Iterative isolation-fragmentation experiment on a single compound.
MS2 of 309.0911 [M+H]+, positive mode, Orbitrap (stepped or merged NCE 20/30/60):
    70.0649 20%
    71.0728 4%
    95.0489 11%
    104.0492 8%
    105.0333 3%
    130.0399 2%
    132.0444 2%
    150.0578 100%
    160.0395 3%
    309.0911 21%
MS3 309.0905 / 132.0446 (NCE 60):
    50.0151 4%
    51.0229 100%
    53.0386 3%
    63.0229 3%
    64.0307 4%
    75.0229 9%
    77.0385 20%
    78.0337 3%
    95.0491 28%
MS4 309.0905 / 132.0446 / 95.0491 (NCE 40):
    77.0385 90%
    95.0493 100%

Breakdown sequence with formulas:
C14H17N2O4S+, minus C6H11NO3S gives C8H6NO+
- Which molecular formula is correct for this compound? C14H16N2O4S
- Tentative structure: CS(=O)(=O)C1CCN(C(=O)Cc2noc3ccccc23)C1
